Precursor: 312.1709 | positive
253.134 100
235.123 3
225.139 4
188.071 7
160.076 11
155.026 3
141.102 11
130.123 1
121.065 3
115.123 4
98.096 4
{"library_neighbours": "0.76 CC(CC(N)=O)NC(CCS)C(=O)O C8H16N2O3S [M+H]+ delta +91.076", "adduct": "[M+H]+", "neutral_mass": "311.1634", "formula": "C18H21N3O2", "fragments": "253.134 C16H17N2O+, 225.139 C15H17N2+, 141.102 C7H13N2O+, 115.123 C6H15N2+, 98.096 C6H12N+", "smiles": "CNC(=O)C1(NC(=O)c2cc(C)c3ccccc3n2)CCCC1", "instrument": "Orbitrap ID-X", "collision_energy": "30% (normalized)"}
